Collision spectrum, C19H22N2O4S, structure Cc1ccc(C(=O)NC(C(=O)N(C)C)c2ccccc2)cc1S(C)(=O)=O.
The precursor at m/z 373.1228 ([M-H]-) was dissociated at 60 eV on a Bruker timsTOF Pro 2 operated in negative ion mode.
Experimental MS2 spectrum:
faint (<5%): m/z 222.091 106.042 249.079
moderate (5-30%): m/z 63.963 221.084 220.075 162.056 148.031 132.047
intense (>30%): m/z 204.083 116.051 78.986 96.010
Ion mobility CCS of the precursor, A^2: 195.2
